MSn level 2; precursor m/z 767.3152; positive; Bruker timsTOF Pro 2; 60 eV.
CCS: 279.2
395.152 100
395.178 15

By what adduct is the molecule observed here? [2M+Na]+
Elemental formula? C19H24N4O2S
